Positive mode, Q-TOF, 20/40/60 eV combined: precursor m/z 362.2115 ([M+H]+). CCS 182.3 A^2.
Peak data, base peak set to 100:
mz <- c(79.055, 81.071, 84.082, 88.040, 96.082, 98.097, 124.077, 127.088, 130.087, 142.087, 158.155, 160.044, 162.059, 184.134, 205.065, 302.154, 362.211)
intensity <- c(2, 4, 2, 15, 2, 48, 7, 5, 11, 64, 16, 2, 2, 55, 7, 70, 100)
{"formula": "C16H31N3O4S", "rdbe": "3", "smiles": "C1C(CNC(=O)N2CCCC(OCCC)CC2)CCN1S(C)(=O)=O"}
